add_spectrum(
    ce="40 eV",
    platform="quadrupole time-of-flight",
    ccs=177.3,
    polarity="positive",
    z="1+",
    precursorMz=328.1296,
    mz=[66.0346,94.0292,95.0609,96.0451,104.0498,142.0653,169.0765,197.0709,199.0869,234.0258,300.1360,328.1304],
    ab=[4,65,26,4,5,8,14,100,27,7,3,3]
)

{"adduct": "[M+H]+", "formula": "C17H17N3O4", "smiles": "Cc1nc(-c2ccccc2)ncc1C(=O)N1CCOC(C(=O)O)C1"}
